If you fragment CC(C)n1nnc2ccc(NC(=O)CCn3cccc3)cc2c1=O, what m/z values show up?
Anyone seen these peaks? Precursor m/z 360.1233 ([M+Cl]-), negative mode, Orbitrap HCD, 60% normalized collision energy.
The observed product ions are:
66.0347 100
132.0331 3
159.0203 54
209.0726 8
211.0883 18
229.0994 2
